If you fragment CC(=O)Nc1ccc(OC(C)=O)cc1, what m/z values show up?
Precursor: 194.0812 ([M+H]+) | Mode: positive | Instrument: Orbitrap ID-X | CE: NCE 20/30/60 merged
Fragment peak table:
INTENSE (>30%):
152.0706 [C8H10NO2+],110.0600 [C6H8NO+]
MODERATE (5-30%):
65.0386 [C5H5+],43.0179 [C2H3O+],111.0443,194.0813 [C10H12NO3+],92.0496 [C6H6N+]
FAINT (<5%):
93.0337 [C6H5O+],82.0652 [C5H8N+]
